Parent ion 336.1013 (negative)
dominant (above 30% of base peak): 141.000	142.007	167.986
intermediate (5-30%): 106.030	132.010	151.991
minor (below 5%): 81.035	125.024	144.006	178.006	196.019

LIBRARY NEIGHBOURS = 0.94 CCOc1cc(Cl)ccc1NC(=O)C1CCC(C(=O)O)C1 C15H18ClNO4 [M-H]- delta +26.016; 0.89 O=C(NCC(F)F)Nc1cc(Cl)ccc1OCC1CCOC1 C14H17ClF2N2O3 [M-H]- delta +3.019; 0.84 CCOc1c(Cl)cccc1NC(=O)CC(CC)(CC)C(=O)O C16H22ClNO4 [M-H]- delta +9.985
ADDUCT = [M-H]-
FORMULA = C17H20ClNO4
RDBE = 8
SMILES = O=C(O)C1CC(C(=O)Nc2cc(Cl)ccc2OC2CCCC2)C1
INSTRUMENT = Bruker timsTOF Pro 2
COLLISION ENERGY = 60 eV
CCS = 179.1
